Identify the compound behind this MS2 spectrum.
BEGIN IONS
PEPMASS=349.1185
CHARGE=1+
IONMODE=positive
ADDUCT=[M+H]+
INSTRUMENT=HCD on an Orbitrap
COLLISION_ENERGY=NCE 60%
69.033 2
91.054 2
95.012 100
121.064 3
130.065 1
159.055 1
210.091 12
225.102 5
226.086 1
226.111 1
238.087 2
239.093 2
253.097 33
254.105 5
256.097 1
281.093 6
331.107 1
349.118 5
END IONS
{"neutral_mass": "348.1110", "precursor_ion": "C20H17N2O4+", "fragments": "281.093 C16H13N2O3+; 254.105 C15H14N2O2+; 253.097 C15H13N2O2+; 210.091 C14H12NO+; 95.012 C5H3O2+", "formula": "C20H16N2O4", "rdbe": "14", "groups": "amide, phenol, benzene ring, furan", "name": "N-[3-(5,7-dimethyl-1,3-benzoxazol-2-yl)-4-hydroxyphenyl]-2-furamide", "smiles": "Cc1cc(C)c2oc(-c3cc(NC(=O)c4ccco4)ccc3O)nc2c1"}
